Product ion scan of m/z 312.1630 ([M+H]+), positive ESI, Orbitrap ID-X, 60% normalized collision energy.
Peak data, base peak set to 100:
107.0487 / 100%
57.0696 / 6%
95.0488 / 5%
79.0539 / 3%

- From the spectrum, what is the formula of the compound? C16H25NO3S
- 2D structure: CCCCOc1ccc(CNC2(C)CCS(=O)(=O)C2)cc1
- Identity: 3-{[(4-butoxyphenyl)methyl]amino}-3-methyl-1lambda6-thiolane-1,1-dione
